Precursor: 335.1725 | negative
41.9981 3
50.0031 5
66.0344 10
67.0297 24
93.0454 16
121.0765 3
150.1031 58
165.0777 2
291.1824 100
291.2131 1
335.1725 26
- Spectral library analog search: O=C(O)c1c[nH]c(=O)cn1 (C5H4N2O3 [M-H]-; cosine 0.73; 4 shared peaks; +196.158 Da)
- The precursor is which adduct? [M-H]-
- Formula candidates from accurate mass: C16H24N4O4 (+0.1 ppm), C10H25N8O3P (+3.1 ppm), C11H24F4N4O3 (+3.9 ppm); 15 CHNOPSFCl formulas within 5 ppm
- Best-fit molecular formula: C16H24N4O4
- Informative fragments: 41.9981 = cyanate
- Anyone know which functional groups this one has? carboxylic acid, urea, piperidine, morpholine, pyrazole
- 2D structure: C1CC(n2ccc(C(=O)O)n2)CCN1C(=O)N1CC(C)OC(C)C1
- Instrument: Orbitrap ID-X
- CE: merged NCE 20/30/60
